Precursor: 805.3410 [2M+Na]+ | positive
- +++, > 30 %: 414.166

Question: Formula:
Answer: C20H21N7O2
Question: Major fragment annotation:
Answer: 414.166 C20H21N7NaO2+
Question: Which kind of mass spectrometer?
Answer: Bruker timsTOF Pro 2
Question: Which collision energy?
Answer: 40 eV
Question: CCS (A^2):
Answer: 276.9
